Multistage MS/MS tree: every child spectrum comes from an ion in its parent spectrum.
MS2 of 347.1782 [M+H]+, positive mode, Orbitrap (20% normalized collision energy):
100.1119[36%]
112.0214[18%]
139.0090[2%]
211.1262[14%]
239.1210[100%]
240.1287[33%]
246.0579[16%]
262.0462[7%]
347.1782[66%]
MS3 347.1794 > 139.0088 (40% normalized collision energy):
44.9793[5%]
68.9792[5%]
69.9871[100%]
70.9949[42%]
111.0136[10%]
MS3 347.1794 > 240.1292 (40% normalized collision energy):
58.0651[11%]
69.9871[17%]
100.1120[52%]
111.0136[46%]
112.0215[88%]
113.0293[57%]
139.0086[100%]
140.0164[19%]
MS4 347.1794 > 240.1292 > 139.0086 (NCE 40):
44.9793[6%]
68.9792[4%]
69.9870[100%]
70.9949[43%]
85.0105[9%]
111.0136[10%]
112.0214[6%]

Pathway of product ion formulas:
C19H27N2O2S+ -(C13H22NO)-> C6H5NOS+
C19H27N2O2S+ -(C7H7O)-> C12H20N2OS+ -(C6H15N)-> C6H5NOS+
{"formula": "C19H26N2O2S", "smiles": "CCCN(CCC)C(=O)c1sc(COc2ccc(C)cc2)nc1C"}
